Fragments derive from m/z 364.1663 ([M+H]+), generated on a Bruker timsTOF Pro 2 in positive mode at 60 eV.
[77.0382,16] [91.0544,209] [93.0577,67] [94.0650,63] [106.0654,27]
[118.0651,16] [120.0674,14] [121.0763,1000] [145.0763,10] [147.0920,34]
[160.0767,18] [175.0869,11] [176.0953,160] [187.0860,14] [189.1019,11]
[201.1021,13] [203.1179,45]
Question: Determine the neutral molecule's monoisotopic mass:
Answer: 363.1583
Question: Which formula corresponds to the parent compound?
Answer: C21H21N3O3
Question: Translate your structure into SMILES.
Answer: O=C1CC(Nc2ccc(N3CCCC3=O)cc2)C(=O)N1Cc1ccccc1
